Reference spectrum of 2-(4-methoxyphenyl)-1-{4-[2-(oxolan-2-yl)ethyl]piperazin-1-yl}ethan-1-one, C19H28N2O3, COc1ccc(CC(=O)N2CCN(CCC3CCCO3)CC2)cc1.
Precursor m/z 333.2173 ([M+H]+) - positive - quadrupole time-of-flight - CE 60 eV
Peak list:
121.0652 100 C8H9O+
99.0925 15 C5H11N2+
91.0548 9 C7H7+
77.0392 9 C6H5+
78.0469 6 C6H6+
81.0708 3 C6H9+
106.0418 3 C7H6O+
84.0685 3 C4H8N2+
